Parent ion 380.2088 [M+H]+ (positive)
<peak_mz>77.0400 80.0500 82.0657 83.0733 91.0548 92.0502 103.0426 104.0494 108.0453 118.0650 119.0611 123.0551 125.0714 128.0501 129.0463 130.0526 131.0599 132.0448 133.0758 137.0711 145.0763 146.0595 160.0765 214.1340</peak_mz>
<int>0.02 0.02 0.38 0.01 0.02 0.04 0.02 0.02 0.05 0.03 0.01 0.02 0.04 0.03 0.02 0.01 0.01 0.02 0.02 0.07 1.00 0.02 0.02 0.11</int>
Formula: C21H25N5O2
Precursor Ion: C21H26N5O2+
Fragments: 214.1340 C13H16N3+, 145.0763 C9H9N2+, 137.0711 C7H9N2O+, 108.0453 C6H6NO+, 82.0657 C5H8N+
Smiles: CC(=O)NCc1cc(OC2CCN(Cc3nc4ccccc4n3C)C2)ccn1
Instrument: Bruker timsTOF Pro 2
Collision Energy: 60 eV
Ccs: 185.3
